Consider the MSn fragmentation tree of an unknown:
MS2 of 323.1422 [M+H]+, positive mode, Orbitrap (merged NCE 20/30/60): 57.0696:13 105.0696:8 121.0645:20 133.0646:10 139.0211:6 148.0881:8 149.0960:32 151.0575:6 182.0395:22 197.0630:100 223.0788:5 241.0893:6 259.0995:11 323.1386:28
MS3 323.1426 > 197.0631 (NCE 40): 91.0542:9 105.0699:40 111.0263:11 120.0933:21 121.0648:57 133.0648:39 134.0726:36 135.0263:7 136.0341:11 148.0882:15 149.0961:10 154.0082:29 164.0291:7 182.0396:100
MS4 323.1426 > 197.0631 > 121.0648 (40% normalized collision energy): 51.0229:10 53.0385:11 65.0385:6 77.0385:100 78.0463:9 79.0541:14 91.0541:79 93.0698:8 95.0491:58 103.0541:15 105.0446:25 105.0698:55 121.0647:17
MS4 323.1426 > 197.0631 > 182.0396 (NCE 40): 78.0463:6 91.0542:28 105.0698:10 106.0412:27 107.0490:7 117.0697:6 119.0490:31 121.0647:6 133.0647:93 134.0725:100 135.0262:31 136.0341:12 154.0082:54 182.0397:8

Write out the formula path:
C16H23N2O3S+ -(C6H10N2O)-> C10H13O2S+ -(C2H4OS)-> C8H9O+
C16H23N2O3S+ -(C6H10N2O)-> C10H13O2S+ -(CH3)-> C9H10O2S+
FORMULA: C16H22N2O3S
SMILES: CCOc1ccc(C(C)(C)C)cc1S(=O)(=O)n1ccc(C)n1
